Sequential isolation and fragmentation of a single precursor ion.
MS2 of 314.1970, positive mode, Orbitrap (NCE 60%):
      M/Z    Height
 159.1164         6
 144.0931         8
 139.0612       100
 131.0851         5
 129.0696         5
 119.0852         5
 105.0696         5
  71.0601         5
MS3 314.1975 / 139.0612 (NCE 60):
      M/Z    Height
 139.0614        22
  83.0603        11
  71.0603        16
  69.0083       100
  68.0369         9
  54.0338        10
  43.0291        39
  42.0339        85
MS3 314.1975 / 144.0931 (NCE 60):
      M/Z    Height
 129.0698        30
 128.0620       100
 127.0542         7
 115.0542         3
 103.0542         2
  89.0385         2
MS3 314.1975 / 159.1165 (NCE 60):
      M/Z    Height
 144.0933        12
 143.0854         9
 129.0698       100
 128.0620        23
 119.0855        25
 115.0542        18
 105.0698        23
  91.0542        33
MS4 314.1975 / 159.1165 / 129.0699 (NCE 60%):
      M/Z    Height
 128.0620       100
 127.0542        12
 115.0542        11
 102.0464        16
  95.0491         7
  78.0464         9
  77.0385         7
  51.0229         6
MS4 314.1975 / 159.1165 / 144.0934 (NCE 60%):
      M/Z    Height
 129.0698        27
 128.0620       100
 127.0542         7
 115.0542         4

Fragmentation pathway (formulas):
C17H24N5O+, minus C12H17N gives C5H7N4O+
C17H24N5O+, minus C6H12N5O gives C11H12+
C17H24N5O+, minus C5H9N5O gives C12H15+, minus C2H6 gives C10H9+
C17H24N5O+, minus C5H9N5O gives C12H15+, minus CH3 gives C11H12+
So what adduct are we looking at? [M+H]+
Give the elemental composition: C17H23N5O
Molecular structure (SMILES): Cc1ccc(C2CCN(C(=O)Nc3nc(C)n(C)n3)C2)c(C)c1
